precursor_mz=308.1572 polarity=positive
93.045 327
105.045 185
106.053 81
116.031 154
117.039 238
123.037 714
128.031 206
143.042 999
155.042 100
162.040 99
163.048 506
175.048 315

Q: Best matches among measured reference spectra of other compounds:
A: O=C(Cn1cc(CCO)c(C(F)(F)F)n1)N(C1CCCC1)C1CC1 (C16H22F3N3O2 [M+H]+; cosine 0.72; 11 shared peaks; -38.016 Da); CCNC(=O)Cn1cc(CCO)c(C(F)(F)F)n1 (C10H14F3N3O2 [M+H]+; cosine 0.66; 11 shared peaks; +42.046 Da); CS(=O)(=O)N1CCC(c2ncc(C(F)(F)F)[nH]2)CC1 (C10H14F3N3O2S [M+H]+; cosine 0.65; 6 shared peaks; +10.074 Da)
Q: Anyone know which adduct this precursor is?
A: [M+H]+
Q: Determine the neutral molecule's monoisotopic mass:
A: 307.1508
Q: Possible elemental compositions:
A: C13H20F3N3O2 (-2.7 ppm), C15H24ClF2NO (-5.0 ppm), C12H26N3O2PS (+5.2 ppm), C11H22FN5O2S (+6.8 ppm), C10H22ClN7O2 (-7.9 ppm); 21 CHNOPSFCl formulas within 10 ppm
Q: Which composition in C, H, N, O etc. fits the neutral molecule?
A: C13H20F3N3O2
Q: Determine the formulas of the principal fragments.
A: 175.048 C7H6F3N2+; 163.048 C6H6F3N2+; 162.040 C6H5F3N2+; 93.045 C5H5N2+
Q: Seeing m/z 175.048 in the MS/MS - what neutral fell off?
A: C6H15NO2
Q: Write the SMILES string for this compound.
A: CCC(C)(C)NC(=O)Cn1cc(CCO)c(C(F)(F)F)n1
Q: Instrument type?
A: Bruker timsTOF Pro 2
Q: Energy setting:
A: 60 eV
Q: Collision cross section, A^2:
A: 172.0
